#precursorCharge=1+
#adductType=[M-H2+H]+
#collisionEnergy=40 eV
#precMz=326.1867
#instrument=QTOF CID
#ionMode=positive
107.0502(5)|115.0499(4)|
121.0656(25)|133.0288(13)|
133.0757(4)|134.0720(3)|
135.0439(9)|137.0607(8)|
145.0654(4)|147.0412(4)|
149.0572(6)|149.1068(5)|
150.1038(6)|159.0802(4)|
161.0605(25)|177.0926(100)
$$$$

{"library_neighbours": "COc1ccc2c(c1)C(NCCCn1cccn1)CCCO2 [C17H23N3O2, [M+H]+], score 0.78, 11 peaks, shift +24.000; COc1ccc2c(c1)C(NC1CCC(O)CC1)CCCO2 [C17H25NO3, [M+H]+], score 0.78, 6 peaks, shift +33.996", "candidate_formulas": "C11H27ClFN7O (+0.3 ppm), C19H25N3O2 (+1.2 ppm), C16H26FN3O3 (-2.3 ppm), C17H30NO3P (-3.8 ppm), C15H31ClFNO3 (-7.9 ppm); 27 CHNOPSFCl formulas within 10 ppm", "formula": "C19H25N3O2", "smiles": "COc1ccc2c(c1)OCCCC2NCc1cccnc1N(C)C", "name": "3-{[(8-methoxy-2,3,4,5-tetrahydro-1-benzoxepin-5-yl)amino]methyl}-N,N-dimethylpyridin-2-amine"}
